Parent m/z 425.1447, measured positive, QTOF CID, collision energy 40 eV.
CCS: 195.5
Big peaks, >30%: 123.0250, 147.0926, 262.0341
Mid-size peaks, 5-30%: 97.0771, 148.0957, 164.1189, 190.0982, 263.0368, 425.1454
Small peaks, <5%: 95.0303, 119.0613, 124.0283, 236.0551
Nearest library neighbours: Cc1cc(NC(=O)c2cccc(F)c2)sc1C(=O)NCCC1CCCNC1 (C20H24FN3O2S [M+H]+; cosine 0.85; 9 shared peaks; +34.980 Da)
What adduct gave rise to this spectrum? [M+H]+
Molecule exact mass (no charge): 424.1369
Candidate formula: C22H21FN4O2S
Detected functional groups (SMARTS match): amide, benzene ring, thiophene, pyrimidine, aryl fluoride
Which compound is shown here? N-[2-(2-cyclopropylpyrimidin-5-yl)ethyl]-5-(3-fluorobenzamido)-3-methylthiophene-2-carboxamide
Predicted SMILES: Cc1cc(NC(=O)c2cccc(F)c2)sc1C(=O)NCCc1cnc(C2CC2)nc1
